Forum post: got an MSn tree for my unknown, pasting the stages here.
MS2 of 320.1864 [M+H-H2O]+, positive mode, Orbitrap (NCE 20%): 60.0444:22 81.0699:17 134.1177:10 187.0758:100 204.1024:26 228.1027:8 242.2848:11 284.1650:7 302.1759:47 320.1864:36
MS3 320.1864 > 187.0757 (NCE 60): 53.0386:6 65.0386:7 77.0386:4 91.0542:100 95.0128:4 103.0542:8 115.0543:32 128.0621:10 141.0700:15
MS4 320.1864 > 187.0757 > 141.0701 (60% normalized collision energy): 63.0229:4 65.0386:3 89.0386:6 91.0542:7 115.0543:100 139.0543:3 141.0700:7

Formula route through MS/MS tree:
C18H26NO4+ -(C6H15NO2)-> C12H11O2+ -(CH2O2)-> C11H9+
Formula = C18H27NO5
Class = Benzenoids > Benzene and substituted derivatives
Smiles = CC(C)(O)CC(CO)NC(=O)CC(O)CC(=O)Cc1ccccc1
